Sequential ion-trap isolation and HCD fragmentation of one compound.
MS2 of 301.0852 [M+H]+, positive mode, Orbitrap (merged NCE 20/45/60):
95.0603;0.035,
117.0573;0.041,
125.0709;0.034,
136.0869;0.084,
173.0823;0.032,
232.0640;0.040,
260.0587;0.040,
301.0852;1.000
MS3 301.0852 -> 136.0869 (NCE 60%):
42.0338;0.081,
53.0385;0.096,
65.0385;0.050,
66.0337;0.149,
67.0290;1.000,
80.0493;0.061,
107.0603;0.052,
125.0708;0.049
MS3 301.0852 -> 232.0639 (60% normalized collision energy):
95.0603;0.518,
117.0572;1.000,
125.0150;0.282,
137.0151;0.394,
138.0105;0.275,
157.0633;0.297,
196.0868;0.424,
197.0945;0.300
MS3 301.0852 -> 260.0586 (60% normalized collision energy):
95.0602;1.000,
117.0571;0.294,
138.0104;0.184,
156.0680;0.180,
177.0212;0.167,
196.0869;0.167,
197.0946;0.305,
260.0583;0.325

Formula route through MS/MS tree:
C15H14ClN4O+ -(C2H3N)-> C13H11ClN3O+
From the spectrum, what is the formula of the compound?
C15H13ClN4O
Best-matching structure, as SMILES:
Cc1cc(C)n(-c2nccnc2Oc2ccc(Cl)cc2)n1
